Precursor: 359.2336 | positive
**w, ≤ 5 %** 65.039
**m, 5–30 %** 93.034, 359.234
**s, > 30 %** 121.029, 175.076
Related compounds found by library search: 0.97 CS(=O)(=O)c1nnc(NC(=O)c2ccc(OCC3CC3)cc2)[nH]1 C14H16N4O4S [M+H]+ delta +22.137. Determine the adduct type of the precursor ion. [M+H]+. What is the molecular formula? C21H30N2O3. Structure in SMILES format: N1(C(=O)c2ccc(OCC3CC3)cc2)CCN(C2CCOCC2)CC1C. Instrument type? Bruker timsTOF Pro 2. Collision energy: 20/40/60 eV combined. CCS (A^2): 198.9.
